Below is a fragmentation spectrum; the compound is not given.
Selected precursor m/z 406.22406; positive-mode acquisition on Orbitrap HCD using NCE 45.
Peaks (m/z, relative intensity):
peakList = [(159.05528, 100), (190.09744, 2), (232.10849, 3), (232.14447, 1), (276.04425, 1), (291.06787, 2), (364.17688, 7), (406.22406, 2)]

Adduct [M+H]+ -> M = 406.22406 - 1.0073 = 405.2168 Da
At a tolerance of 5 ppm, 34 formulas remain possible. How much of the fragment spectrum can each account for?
C23H27N5O2 +0.8 ppm, 97%
C20H31ClF3N3 +2.3 ppm, 95%
C21H32N3O3P -3.3 ppm, 97%
C22H32ClN3O2 -3.8 ppm, 97%
Tie-break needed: C23H27N5O2 = C21H32N3O3P on fragment coverage. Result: C23H27N5O2 (+0.8 ppm, RDBE 13).
Fragment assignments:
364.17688 C20H22N5O2+, loss of propene (C3H6)
159.05528 C9H7N2O+, loss of C14H21N3O
Annotation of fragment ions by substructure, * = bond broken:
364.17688 *n1ncc2c1C(=O)CC1(CCN(C(=O)c3ccc4nc(C)[nH]c4c3)CC1)C2
159.05528 *C(=O)c1ccc2nc(C)[nH]c2c1
What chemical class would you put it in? N-acylpiperidines
These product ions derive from Cc1nc2ccc(C(=O)N3CCC4(CC3)CC(=O)c3c(cnn3C(C)C)C4)cc2[nH]1, molecular formula C23H27N5O2.
